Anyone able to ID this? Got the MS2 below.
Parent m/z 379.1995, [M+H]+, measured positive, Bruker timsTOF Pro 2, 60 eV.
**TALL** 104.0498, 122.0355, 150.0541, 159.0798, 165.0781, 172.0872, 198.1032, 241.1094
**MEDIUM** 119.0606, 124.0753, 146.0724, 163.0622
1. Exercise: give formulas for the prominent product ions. 241.1094 C13H13N4O+; 198.1032 C12H12N3+; 165.0781 C7H9N4O+
2. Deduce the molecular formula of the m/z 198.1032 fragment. C12H12N3+
3. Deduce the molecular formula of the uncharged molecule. C19H22N8O
4. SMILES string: CN(C)c1ncc(NC(=O)NC2CCc3nnc(-c4ccccc4)n3C2)cn1
5. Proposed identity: 1-[2-(dimethylamino)pyrimidin-5-yl]-3-{3-phenyl-5H,6H,7H,8H-[1,2,4]triazolo[4,3-a]pyridin-6-yl}urea
